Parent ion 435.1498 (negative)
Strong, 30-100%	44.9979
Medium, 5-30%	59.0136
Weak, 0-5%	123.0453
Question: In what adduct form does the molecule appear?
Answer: [M+HCOO]-
Question: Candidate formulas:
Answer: C18H25ClF2N2O3 (-1.5 ppm), C20H24FN2O3P (+1.9 ppm), C17H26O10 (-2.6 ppm); 63 CHNOPSFCl formulas within 5 ppm
Question: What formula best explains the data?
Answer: C17H26O10
Question: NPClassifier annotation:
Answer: Terpenoids > Monoterpenoids
Question: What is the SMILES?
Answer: C1CC2(O)C=COC(OC3OC(CO)C(O)C(O)C3O)C2C1(C)OC(C)=O
Question: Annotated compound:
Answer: reptoside
Question: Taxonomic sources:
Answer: Ajuga reptans, Ajuga decumbens, among others
Question: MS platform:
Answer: Orbitrap ID-X
Question: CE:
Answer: NCE 60%
